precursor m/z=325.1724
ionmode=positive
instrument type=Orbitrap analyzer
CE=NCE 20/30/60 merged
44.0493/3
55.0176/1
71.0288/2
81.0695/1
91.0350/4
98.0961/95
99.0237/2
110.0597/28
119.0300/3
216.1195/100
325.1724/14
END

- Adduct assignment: [M+H]+
- What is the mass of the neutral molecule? 324.1649
- Deduce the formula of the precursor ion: C17H23F2N2O2+
- Fragment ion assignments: 216.1195 C11H16F2NO+; 119.0300 C5H5F2O+; 110.0597 C6H8NO+; 98.0961 C6H12N+; 91.0350 C4H5F2+; 44.0493 C2H6N+
- How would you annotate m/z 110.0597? C6H8NO+
- Which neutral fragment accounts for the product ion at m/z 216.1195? C6H7NO
- State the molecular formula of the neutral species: C17H22F2N2O2
- Double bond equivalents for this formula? 7
- Can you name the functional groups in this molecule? amide, pyridine, piperidine
- Structure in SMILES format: Cc1cnccc1OCC1CCN(C(=O)C2CC(F)(F)C2)CC1
- Which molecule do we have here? 4-{[1-(3,3-difluorocyclobutanecarbonyl)piperidin-4-yl]methoxy}-3-methylpyridine
